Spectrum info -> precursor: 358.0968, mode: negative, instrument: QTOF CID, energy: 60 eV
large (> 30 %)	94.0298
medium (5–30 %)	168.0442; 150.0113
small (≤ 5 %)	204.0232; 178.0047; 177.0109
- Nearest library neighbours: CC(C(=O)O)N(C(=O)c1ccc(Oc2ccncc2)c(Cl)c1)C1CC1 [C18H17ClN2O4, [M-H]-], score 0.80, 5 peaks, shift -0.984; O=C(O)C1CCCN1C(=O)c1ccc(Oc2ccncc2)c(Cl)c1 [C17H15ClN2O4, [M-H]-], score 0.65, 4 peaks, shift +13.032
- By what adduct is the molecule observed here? [M-H]-
- Neutral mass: 359.1037
- Possible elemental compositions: C18H18ClN3O3 (+1.1 ppm), C14H22ClF3NO2P (+3.3 ppm), C12H25NO7S2 (-8.8 ppm); 91 CHNOPSFCl formulas within 10 ppm
- Formula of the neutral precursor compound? C18H18ClN3O3
- Product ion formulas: 204.0232 C11H7ClNO-, 177.0109 C10H6ClO-, 150.0113 C8H5ClN-, 94.0298 C5H4NO-
- How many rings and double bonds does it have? 11
- SMILES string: O=C1CCCC(CNC(=O)c2ccc(Oc3ccncc3)c(Cl)c2)N1
- Proper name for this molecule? 3-chloro-N-{[(2R)-6-oxopiperidin-2-yl]methyl}-4-(pyridin-4-yloxy)benzamide
